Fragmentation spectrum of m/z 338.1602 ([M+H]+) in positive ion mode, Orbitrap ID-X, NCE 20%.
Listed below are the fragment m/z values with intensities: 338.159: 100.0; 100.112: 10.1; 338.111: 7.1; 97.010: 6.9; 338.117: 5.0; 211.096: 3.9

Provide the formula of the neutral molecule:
C18H19N5O2
Canonical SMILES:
c1(NC(=O)C2(N)CCOCC2)ccc2nc(-c3ccccn3)[nH]c2c1
